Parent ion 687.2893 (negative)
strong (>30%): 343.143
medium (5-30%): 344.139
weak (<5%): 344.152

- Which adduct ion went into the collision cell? [2M-H]-
- What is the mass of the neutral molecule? 344.1485
- Elemental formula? C17H20N4O4
- Instrument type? Bruker timsTOF Pro 2
- Collision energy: 40 eV
- CCS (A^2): 258.6
